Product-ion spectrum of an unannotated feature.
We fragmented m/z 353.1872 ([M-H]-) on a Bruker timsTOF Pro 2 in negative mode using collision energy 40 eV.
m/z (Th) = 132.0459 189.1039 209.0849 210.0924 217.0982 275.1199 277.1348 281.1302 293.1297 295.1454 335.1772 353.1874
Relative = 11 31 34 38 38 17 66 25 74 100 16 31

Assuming [M-H]-, what neutral mass results? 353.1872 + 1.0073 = 354.1945 Da.
44 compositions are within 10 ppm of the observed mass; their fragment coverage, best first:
C21H26N2O3 +0.4 ppm, 96%
C16H27ClN6O +2.8 ppm, 92%
C15H27N6O2P +3.3 ppm, 92%
C14H23FN8O2 +4.7 ppm, 92%
C21H26N2O3 accounts for the largest share of fragment intensity and is selected (+0.4 ppm, RDBE 10).
Which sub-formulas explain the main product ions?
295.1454 C18H19N2O2-, loss of C3H6O
293.1297 C18H17N2O2-, loss of C3H8O
281.1302 C17H17N2O2-, loss of C4H8O
277.1348 C18H17N2O-, loss of C3H8O2
275.1199 C18H15N2O-, loss of C3H10O2
217.0982 C12H13N2O2-, loss of C9H12O
210.0924 C14H12NO-, loss of C7H13NO2
209.0849 C14H11NO-, loss of C7H14NO2
189.1039 C11H13N2O-, loss of C10H12O2
For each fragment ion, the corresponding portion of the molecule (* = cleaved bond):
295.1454 *CN(CC)C(=O)c1ccc(C)c(NC(=O)c2ccccc2)c1
293.1297 *CN(CC)C(=O)c1ccc(C)c(NC(=O)c2ccccc2)c1
281.1302 *N(CC)C(=O)c1ccc(C)c(NC(=O)c2ccccc2)c1
217.0982 *CN(CC)C(=O)c1ccc(C)c(NC(*)=O)c1
Answer: C21H26N2O3, N(C(=O)c1ccccc1)c1cc(C(=O)N(CC)CC(C)(C)O)ccc1C
